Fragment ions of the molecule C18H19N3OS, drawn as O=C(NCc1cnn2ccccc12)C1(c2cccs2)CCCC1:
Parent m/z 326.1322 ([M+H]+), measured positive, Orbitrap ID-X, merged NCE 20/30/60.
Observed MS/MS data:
67.054;3 / 91.054;2 / 97.010;5 / 104.049;10 / 119.060;9 / 119.085;2 / 131.060;100 / 151.057;5 / 153.073;3 / 174.066;10 / 326.132;22
